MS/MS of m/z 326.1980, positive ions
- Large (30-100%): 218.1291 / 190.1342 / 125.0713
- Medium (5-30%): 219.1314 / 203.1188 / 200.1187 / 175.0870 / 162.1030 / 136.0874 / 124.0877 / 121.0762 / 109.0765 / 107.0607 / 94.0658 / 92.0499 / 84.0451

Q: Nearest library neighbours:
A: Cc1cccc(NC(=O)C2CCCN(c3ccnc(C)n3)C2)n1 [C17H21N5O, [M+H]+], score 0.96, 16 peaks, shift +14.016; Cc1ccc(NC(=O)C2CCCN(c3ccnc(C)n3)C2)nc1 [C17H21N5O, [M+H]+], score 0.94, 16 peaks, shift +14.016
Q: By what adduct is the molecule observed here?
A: [M+H]+
Q: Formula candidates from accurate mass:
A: C10H25ClFN9 (+0.5 ppm), C18H23N5O (+1.4 ppm), C14H31NO5S (-4.8 ppm), C18H28FNOS (+9.7 ppm), C16H33Cl2NO (-9.8 ppm); 22 CHNOPSFCl formulas within 10 ppm
Q: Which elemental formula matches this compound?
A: C18H23N5O
Q: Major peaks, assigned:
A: 218.1291 C12H16N3O+, 190.1342 C11H16N3+, 125.0713 C6H9N2O+
Q: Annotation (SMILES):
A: Cc1cccc(NC(=O)C2CCCN(c3cc(C)nc(C)n3)C2)n1
Q: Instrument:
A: Bruker timsTOF Pro 2
Q: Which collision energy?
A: 40 eV
Q: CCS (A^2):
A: 183.5
